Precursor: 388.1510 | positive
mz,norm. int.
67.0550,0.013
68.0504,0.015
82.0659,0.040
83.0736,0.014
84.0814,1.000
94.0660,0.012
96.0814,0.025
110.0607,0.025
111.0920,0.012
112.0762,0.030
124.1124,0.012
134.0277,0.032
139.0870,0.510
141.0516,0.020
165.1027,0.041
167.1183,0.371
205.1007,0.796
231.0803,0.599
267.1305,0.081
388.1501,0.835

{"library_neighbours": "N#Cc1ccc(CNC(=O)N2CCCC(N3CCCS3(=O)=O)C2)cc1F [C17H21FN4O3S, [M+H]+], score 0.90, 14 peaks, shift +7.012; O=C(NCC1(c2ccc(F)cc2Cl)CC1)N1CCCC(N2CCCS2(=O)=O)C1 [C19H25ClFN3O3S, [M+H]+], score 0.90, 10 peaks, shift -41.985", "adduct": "[M+H]+", "formula": "C17H23F2N3O3S", "fragments": "205.1007 C8H17N2O2S+, 139.0870 C7H11N2O+, 84.0814 C5H10N+", "diagnostic_ions": "84.0814 = tetrahydropyridinium (piperidine type)", "groups": "sulfonamide; urea; benzene ring; piperidine; aryl fluoride", "smiles": "O=C(NCCc1cc(F)ccc1F)N1CCCC(N2CCCS2(=O)=O)C1", "name": "N-[2-(2,5-difluorophenyl)ethyl]-3-(1,1-dioxo-1lambda6,2-thiazolidin-2-yl)piperidine-1-carboxamide", "instrument": "Bruker timsTOF Pro 2", "collision_energy": "20/40/60 eV combined", "ccs": "248.3"}
